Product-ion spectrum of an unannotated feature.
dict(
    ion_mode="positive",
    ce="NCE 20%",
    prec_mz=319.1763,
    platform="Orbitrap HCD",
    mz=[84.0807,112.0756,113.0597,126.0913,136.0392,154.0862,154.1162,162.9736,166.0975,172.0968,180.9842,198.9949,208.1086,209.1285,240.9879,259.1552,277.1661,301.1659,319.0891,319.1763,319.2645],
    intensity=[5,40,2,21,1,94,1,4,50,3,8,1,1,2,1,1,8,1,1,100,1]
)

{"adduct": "[M+H]+", "formula": "C16H22N4O3", "smiles": "CC(=O)N1CCCC(C(=O)Nc2cc(C(=O)N(C)C)ccn2)C1"}
